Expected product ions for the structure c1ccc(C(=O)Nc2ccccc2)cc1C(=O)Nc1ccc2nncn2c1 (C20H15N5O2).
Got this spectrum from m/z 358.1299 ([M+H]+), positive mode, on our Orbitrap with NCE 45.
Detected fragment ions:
peak_list = [(108.0556,57),(136.0505,30),(170.0601,24),(210.0663,28),(224.0708,35),(237.0773,41),(265.0721,100),(283.0828,68)]
